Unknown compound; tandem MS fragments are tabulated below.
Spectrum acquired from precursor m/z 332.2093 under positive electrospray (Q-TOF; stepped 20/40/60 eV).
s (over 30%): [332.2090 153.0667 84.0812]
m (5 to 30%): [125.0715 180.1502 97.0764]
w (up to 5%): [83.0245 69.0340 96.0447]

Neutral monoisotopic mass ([M+H]+): 332.2093 - 1.0073 = 331.2020 Da
16 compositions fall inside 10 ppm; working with C17H25N5O2 (+3.6 ppm; RDBE 8).
Diagnostic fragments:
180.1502 C10H18N3+, loss of C7H8N2O2
153.0667 C7H9N2O2+, loss of C10H17N3
125.0715 C6H9N2O+, loss of C11H17N3O
97.0764 C5H9N2+, loss of C12H17N3O2
84.0812 C5H10N+, loss of C12H16N4O2; tetrahydropyridinium (piperidine type)
83.0245 C3H3N2O+, loss of C14H23N3O
Rough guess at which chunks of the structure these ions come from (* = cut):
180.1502 *N1CCCC(n2nc(C)cc2C)C1
153.0667 *C(=O)CCCc1nc(C)no1
125.0715 *CCCc1nc(C)no1
97.0764 *n1nc(C)cc1C
Our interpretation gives 1-[3-(3,5-dimethyl-1H-pyrazol-1-yl)piperidin-1-yl]-4-(3-methyl-1,2,4-oxadiazol-5-yl)butan-1-one (C17H25N5O2): Cc1cc(C)n(C2CCCN(C(=O)CCCc3nc(C)no3)C2)n1
